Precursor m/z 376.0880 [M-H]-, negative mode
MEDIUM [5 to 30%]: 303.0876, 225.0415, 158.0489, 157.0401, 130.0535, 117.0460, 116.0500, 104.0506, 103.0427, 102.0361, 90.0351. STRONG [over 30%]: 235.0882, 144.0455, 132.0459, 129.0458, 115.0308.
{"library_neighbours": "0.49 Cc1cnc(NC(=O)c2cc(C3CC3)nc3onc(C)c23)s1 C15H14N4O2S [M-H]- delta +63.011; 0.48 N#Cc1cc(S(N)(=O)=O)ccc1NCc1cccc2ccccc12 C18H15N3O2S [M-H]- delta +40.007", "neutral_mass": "377.0946", "candidate_formulas": "C19H15N5O2S (+1.7 ppm), C12H25Cl2N3O4S (+2.6 ppm), C11H14ClF2N9O2 (+6.8 ppm), C13H15ClF3N7O (-6.9 ppm), C14H13F2N9S (-7.9 ppm); 128 CHNOPSFCl formulas within 10 ppm", "formula": "C19H15N5O2S", "precursor_ion": "C19H14N5O2S-", "smiles": "Cc1nnc(NC(=O)c2cc(C3CC3)nc3onc(-c4ccccc4)c23)s1", "name": "6-cyclopropyl-N-(5-methyl-1,3,4-thiadiazol-2-yl)-3-phenyl-[1,2]oxazolo[5,4-b]pyridine-4-carboxamide", "instrument": "Bruker timsTOF Pro 2", "collision_energy": "60 eV", "ccs": "190.4"}
